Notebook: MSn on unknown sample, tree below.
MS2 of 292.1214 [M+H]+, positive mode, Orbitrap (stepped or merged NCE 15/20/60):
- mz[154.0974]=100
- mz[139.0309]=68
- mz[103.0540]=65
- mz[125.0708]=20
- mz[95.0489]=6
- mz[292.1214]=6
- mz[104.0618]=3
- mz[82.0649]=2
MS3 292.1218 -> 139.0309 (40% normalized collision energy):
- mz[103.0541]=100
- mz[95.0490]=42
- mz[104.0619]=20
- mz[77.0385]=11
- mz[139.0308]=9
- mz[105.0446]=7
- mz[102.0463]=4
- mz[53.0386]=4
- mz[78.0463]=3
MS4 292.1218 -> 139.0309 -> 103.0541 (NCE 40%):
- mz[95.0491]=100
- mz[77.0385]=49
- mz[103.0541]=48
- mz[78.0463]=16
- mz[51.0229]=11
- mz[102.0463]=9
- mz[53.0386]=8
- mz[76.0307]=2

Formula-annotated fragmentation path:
C15H19ClN3O+ -(C7H11N3O)-> C8H8Cl+ -(ClH)-> C8H7+
State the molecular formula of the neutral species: C15H18ClN3O. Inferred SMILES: CC(c1ccc(Cl)cc1)N1CCc2c(n(C)[nH]c2=O)C1.
